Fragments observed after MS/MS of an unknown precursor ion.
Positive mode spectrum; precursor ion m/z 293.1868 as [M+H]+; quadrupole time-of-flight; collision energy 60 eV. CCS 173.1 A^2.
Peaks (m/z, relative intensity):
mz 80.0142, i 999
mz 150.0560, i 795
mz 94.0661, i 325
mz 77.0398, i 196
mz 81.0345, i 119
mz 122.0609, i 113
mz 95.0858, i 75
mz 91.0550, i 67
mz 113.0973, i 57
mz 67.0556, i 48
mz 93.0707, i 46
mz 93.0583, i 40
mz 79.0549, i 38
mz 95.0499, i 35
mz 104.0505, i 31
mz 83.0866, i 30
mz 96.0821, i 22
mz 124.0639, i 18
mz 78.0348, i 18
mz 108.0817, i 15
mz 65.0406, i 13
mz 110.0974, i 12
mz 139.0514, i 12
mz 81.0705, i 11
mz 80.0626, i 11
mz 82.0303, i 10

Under [M+H]+, neutral M equals 293.1868 - 1.0073 = 292.1795 Da.
Entry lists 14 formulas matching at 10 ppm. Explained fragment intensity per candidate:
C9H24N8OS +0.5 ppm, 54%
C16H24N2O3 +2.8 ppm, 100%
C14H21FN6 -5.6 ppm, 36%
C11H25ClN6O +5.8 ppm, 35%
Note: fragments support C16H24N2O3 best. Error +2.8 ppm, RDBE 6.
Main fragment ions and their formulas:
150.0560 C8H8NO2+, loss of C8H17NO
122.0609 C7H8NO+, loss of C9H17NO2
113.0973 C7H13O+, loss of C9H12N2O2
95.0858 C7H11+, loss of C9H14N2O3
94.0661 C6H8N+, loss of C10H17NO3
81.0345 C5H5O+, loss of C11H20N2O2
80.0142 C4H2NO+, loss of C12H23NO2
Each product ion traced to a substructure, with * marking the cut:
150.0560 *C(=O)c1onc2c1CCCC2
122.0609 *c1onc2c1CCCC2
113.0973 *CCC1CCOCC1
Best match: CN(CCC1CCOCC1)C(=O)c1onc2c1CCCC2 [C16H24N2O3]
